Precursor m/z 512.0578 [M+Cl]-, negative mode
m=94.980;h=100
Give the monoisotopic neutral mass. 477.0883
Formula: C21H15F4N5O2S
Instrument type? Orbitrap ID-X
Collision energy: NCE 20
